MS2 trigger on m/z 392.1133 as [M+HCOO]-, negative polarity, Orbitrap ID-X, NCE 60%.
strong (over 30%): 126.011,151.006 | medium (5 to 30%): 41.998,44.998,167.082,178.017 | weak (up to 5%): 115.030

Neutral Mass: 347.1149
Precursor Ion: C17H19ClN5O4-
Fragments: 178.017 C8H5ClN3-; 167.082 C8H11N2O2-; 41.998 CNO-
Diagnostic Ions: 41.998 = cyanate
Formula: C16H18ClN5O2
Rdbe: 10
Groups: amide, benzene ring, aryl chloride
Smiles: Clc1ccc(-n2ncc(C(=O)NC3(C(N)=O)CCCCC3)n2)cc1
